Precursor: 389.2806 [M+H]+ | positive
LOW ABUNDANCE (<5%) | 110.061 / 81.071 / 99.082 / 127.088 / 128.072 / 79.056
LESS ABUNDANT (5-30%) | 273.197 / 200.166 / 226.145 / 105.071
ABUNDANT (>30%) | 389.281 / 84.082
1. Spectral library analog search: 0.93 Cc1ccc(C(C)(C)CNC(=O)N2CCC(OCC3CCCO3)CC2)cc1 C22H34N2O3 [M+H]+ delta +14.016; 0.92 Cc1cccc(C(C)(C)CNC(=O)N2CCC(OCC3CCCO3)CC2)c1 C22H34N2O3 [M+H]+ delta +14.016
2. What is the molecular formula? C23H36N2O3
3. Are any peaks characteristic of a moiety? 84.082 = tetrahydropyridinium (piperidine type)
4. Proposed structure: Cc1ccc(C(C)(C)CNC(=O)N2CCC(OCC3CCCCO3)CC2)cc1
5. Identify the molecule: N-[2-methyl-2-(4-methylphenyl)propyl]-4-[(oxan-2-yl)methoxy]piperidine-1-carboxamide
6. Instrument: Bruker timsTOF Pro 2
7. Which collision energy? stepped 20/40/60 eV
8. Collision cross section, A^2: 195.0
